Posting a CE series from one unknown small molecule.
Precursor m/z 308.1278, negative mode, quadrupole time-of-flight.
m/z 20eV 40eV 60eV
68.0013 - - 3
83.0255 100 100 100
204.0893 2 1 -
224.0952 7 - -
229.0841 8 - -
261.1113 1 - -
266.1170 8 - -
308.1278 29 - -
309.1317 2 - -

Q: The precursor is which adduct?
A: [M-H]-
Q: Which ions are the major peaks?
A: 83.0255 C3H3N2O-
Q: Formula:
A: C12H16FN7O2
Q: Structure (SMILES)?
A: Cc1nc(CN2CC(F)CC2CNC(=O)c2c[nH]nn2)no1
